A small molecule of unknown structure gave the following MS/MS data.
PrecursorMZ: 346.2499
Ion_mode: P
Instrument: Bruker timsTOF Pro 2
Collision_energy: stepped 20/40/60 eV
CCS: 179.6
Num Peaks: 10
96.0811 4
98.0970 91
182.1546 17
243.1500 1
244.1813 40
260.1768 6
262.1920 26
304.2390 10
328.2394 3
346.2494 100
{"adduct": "[M+H]+", "precursor_ion": "C20H32N3O2+", "fragments": "262.1920 C15H24N3O+; 244.1813 C15H22N3+; 98.0970 C6H12N+", "formula": "C20H31N3O2", "smiles": "CC(=O)Nc1cc(NCC2CCN(C(=O)C(C)(C)C)CC2)ccc1C"}
